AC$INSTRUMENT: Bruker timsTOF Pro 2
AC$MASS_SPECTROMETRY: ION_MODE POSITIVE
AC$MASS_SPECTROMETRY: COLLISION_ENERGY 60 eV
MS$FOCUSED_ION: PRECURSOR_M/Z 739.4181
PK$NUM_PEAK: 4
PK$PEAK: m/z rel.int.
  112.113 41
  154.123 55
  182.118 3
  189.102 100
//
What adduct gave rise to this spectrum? [2M+H]+. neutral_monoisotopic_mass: 369.2052. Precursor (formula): C42H55N6O6+. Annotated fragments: 189.102 C11H13N2O+; 154.123 C9H16NO+; 112.113 C7H14N+. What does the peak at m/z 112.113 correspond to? C7H14N+. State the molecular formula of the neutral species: C21H27N3O3. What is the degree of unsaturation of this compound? 10. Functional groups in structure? amide; benzene ring. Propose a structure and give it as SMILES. CC(=O)NC1(C(=O)Nc2cccc(-c3nc(C)c(C)o3)c2)CCC(C)CC1.
